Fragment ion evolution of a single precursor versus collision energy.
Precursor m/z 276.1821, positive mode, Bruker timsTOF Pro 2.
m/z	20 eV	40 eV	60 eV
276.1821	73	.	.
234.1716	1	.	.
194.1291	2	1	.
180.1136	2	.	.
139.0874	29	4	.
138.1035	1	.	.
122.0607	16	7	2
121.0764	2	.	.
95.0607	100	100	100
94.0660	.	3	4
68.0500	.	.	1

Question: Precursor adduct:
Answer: [M+H]+
Question: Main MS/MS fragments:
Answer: 139.0874 C7H11N2O+; 122.0607 C7H8NO+; 95.0607 C5H7N2+
Question: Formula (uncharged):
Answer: C14H21N5O
Question: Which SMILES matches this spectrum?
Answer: Cc1nnc(C2CCCN(Cc3ccnn3C)C2C)o1
